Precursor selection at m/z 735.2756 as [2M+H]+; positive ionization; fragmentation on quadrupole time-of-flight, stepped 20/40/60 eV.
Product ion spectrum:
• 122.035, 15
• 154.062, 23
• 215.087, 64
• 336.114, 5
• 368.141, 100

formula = C20H18FN3O3
fragments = 368.141 C20H19FN3O3+; 336.114 C19H15FN3O2+; 122.035 C5H4N3O+
smiles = n1nc(C(=O)OC)ccc1NC(C)c1ccc(Oc2ccccc2)c(F)c1
